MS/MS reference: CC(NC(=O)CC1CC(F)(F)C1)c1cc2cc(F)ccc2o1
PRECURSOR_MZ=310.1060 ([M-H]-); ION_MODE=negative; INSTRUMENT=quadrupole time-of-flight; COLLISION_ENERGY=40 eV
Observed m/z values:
65.0398=10% | 85.0472=2% | 108.0458=3% | 115.0196=5% | 131.0387=4% | 135.0253=100% | 137.0412=59% | 137.0455=10% | 146.0615=15% | 161.0403=2% | 178.0665=61% | 204.0479=2%
